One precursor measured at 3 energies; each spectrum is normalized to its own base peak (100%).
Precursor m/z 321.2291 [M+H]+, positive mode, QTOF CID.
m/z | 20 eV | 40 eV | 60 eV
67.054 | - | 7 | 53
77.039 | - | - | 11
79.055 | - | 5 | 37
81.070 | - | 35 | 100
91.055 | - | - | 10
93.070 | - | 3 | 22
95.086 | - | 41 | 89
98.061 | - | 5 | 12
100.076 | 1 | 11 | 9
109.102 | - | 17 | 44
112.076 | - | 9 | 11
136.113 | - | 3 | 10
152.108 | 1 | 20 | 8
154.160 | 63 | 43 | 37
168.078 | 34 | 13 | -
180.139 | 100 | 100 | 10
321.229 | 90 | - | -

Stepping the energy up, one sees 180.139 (C11H18NO+) lose its lead to 81.070 (C6H9+).
Question: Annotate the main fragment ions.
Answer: 180.139 C11H18NO+; 168.078 C7H10N3O2+; 154.160 C10H20N+; 152.108 C9H14NO+; 112.076 C6H10NO+; 109.102 C8H13+; 100.076 C5H10NO+; 98.061 C5H8NO+
Question: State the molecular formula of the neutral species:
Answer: C17H28N4O2
Question: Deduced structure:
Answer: Cc1noc(CCCNC(=O)N2CCC3(CCCCC3)CC2)n1
